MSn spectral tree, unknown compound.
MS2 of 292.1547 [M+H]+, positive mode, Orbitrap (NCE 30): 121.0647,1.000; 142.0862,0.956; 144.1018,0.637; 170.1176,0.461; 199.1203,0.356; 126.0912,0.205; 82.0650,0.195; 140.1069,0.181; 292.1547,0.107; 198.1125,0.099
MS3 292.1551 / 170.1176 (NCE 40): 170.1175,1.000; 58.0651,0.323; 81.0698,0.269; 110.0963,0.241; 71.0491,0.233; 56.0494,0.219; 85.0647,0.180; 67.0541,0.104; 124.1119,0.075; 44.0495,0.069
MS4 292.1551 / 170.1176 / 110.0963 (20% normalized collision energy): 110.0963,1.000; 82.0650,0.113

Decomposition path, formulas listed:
C16H22NO4+, minus C7H6O2 gives C9H16NO2+, minus C2H4O2 gives C7H12N+
Formula: C16H21NO4
Smiles: CC(Oc1ccccc1)C(=O)N1CCC(CC(=O)O)CC1
